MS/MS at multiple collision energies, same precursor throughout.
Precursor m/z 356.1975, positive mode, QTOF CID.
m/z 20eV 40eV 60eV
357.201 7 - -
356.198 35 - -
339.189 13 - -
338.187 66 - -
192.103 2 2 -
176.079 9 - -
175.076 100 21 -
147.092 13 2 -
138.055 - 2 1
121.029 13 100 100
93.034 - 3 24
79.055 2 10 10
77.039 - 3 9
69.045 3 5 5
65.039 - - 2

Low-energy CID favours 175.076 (C11H11O2+), whereas high-energy CID favours 121.029 (C7H5O2+).
How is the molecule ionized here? [M+H]+
Formula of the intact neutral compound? C20H25N3O3
Annotated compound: rac-4-cyclobutoxy-N-[(1R,2R)-2-hydroxy-4-[(1H-pyrazol-1-yl)methyl]cyclopentyl]benzamide
Structure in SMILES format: O=C(NC1CC(Cn2cccn2)CC1O)c1ccc(OC2CCC2)cc1
